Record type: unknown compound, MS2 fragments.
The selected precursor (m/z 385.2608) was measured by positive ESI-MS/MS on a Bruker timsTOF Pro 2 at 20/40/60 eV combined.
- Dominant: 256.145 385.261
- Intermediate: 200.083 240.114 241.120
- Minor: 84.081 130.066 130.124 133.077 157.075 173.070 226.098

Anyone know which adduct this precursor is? [M+H]+
Which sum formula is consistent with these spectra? C22H32N4O2
Structure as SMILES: CCOC1CCN(C(=O)Nc2cc(C(C)(C)C)nn2-c2ccccc2C)CC1
